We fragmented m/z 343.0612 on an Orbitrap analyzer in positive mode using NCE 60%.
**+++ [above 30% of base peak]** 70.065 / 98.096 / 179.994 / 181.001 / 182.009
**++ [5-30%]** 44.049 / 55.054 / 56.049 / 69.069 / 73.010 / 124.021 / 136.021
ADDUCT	[M+H]+
FORMULA	C14H18N2O2S3
FRAGMENTS	182.009 C8H8NS2+; 181.001 C8H7NS2+; 179.994 C8H6NS2+; 98.096 C6H12N+; 70.065 C4H8N+
SMILES	S(=O)(=O)(c1cc(-c2nc(C)cs2)cs1)N1CCCCCC1
NAME	1-{[4-(4-METHYL-1,3-THIAZOL-2-YL)THIOPHEN-2-YL]SULFONYL}AZEPANE
